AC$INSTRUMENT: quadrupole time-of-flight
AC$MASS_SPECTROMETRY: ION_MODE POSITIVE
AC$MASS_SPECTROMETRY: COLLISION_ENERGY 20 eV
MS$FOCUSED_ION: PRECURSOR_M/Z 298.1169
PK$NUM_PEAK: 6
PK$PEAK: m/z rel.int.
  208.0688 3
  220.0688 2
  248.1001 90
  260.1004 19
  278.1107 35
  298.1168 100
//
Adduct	[M+H]+
Formula	C14H14F3N3O
Smiles	OCC1(F)CCCN(c2cnc3cc(F)c(F)cc3n2)C1
Name	[1-(6,7-difluoroquinoxalin-2-yl)-3-fluoropiperidin-3-yl]methanol
